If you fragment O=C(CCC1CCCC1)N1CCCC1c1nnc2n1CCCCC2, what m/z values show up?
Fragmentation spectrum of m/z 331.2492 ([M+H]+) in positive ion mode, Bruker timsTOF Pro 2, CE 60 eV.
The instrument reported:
70.0655 Th, 65
77.0389 Th, 3
79.0548 Th, 11
81.0697 Th, 2
82.0401 Th, 5
83.0481 Th, 15
96.0563 Th, 40
107.0862 Th, 2
110.0719 Th, 2
134.0725 Th, 4
138.1036 Th, 100
190.1346 Th, 4
CCS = 186.3
